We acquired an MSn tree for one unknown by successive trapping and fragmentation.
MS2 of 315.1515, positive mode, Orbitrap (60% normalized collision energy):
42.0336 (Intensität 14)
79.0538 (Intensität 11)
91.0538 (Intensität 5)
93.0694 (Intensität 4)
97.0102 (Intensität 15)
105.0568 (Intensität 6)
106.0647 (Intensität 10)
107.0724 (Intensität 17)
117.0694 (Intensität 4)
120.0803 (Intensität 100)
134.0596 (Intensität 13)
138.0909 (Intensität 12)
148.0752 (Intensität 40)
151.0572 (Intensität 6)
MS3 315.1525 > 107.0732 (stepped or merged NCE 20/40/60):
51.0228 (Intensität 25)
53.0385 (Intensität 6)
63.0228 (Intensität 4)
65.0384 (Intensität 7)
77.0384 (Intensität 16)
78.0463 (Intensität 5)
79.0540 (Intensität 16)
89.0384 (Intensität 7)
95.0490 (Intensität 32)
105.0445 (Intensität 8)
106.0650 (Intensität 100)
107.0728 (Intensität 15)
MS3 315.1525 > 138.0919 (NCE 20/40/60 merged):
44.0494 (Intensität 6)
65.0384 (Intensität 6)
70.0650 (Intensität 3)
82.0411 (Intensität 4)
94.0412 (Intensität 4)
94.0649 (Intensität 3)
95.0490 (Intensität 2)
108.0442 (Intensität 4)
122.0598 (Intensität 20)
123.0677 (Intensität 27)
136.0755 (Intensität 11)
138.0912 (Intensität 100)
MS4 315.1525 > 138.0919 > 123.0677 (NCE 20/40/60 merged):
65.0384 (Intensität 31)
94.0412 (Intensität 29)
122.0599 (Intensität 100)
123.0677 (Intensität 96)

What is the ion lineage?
C18H23N2OS+ -(C11H14NOS)-> C7H9N+
Adduct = [M+H]+
Formula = C18H22N2OS
Smiles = CN(C)c1cccc(C(=O)N2CCC(c3ccsc3)CC2)c1
